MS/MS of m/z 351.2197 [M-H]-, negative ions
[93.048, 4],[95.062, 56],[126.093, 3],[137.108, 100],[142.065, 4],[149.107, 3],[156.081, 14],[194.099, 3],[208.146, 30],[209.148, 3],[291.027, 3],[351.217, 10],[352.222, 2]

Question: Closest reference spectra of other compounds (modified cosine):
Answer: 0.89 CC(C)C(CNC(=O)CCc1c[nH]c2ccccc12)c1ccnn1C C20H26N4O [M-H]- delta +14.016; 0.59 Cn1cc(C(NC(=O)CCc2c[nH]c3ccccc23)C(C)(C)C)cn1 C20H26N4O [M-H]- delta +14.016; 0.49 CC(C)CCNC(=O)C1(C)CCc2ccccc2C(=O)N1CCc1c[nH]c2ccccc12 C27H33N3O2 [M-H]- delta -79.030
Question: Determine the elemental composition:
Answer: C21H28N4O
Question: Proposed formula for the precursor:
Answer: C21H27N4O-
Question: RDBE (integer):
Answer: 10
Question: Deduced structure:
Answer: Cc1cccc2c(CCC(=O)NCC(c3ccnn3C)C(C)C)c[nH]c12
Question: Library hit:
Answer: 3-(7-methyl-1H-indol-3-yl)-N-[3-methyl-2-(1-methyl-1H-pyrazol-5-yl)butyl]propanamide
Question: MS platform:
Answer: Bruker timsTOF Pro 2
Question: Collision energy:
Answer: 40 eV
Question: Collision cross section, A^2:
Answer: 181.1
